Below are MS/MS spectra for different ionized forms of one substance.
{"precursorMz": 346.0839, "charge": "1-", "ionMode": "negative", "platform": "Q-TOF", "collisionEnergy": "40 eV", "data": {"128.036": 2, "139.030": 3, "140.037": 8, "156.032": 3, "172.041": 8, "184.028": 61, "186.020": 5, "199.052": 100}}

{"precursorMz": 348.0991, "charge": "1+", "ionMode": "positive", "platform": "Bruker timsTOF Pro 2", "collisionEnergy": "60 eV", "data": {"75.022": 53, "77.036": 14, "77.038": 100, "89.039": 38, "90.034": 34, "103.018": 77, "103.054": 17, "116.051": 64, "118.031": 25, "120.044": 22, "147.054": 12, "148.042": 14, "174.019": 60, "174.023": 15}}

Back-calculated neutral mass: 347.0912 from 346.0839 as [M-H]-, 347.0918 from 348.0991 as [M+H]+.
Q: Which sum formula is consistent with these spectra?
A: C19H13N3O4
Q: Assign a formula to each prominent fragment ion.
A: from the [M-H]- precursor, 199.052 C11H7N2O2-, 186.020 C10H4NO3-, 184.028 C10H4N2O2-, 172.041 C10H6NO2-, 139.030 C9H3N2-
Q: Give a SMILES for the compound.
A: c1cccc(-c2cc(C(=O)Nc3ccc4c(c3)C(=O)N(C)C4=O)on2)c1
